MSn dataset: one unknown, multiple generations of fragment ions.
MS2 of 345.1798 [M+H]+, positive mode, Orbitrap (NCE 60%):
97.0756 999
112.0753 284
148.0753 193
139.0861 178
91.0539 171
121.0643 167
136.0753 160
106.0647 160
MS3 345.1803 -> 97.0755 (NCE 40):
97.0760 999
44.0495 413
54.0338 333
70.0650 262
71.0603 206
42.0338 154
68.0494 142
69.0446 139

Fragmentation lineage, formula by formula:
C19H25N2O4+ -(C14H16O4)-> C5H9N2+
formula: C19H24N2O4
smiles: Cc1ccccc1OCC(=O)N1CCN(CC(O)c2ccco2)CC1
